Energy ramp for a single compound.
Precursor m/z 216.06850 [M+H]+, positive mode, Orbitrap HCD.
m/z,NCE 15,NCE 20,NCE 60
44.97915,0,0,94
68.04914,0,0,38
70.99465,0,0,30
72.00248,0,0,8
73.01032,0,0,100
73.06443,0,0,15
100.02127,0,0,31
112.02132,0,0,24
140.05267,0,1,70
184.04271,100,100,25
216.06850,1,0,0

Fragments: 184.04271 C8H10NO2S+, 140.05267 C7H10NS+, 100.02127 C4H6NS+, 73.06443 C4H9O+
Formula: C9H13NO3S
Smiles: COC(C)(C)c1nc(C)c(C(=O)O)s1
